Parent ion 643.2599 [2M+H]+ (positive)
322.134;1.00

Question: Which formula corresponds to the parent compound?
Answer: C14H19N5O2S
Question: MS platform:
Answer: Bruker timsTOF Pro 2
Question: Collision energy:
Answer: 20 eV
Question: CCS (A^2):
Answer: 230.1
